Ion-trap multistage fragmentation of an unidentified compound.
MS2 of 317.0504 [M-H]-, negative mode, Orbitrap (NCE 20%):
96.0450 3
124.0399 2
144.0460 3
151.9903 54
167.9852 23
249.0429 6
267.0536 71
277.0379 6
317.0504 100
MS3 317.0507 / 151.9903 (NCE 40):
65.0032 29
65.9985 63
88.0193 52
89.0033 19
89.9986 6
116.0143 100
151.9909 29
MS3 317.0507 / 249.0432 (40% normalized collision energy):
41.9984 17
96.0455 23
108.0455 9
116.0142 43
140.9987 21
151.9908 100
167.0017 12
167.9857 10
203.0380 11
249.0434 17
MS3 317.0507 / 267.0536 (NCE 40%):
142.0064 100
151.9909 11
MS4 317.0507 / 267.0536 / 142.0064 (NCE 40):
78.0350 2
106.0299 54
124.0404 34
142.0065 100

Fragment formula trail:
C13H12ClF2N2O3-, minus C6H9F2NO2 gives C7H3ClNO-
C13H12ClF2N2O3-, minus CH2F2O gives C12H10ClN2O2-
C13H12ClF2N2O3-, minus CF2 gives C12H12ClN2O3-, minus C6H7NO2 gives C6H5ClNO-
Formula	C13H13ClF2N2O3
Smiles	C1(C(=O)Nc2ccc(Cl)cc2OC(F)F)CCCC(=O)N1
